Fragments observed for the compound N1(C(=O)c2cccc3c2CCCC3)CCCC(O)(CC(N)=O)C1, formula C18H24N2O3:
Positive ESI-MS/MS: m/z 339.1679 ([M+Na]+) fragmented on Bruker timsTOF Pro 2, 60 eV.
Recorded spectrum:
178.077 56
166.079 43
165.069 149
153.069 43
135.044 163
135.039 25
107.049 193 C7H7O+
91.055 999 C7H7+
89.039 798 C7H5+
77.038 29 C6H5+
65.039 53 C5H5+
65.037 23
